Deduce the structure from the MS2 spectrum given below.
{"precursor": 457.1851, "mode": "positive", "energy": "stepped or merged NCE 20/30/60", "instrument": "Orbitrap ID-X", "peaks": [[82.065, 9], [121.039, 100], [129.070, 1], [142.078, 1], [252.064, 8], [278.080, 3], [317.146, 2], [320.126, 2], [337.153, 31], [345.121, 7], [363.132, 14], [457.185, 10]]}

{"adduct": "[M+H]+", "neutral_mass": "456.1773", "precursor_ion": "C24H24F3N4O2+", "formula": "C24H23F3N4O2", "rdbe": "14", "class": "Organoheterocyclic compounds > Piperidines > Benzylpiperidines", "groups": "urea; benzene ring; pyridine; piperidine; trifluoromethyl", "smiles": "O=C(Nc1cccnc1)N1CCC(Cc2cccc(Oc3ccc(C(F)(F)F)cn3)c2)CC1"}
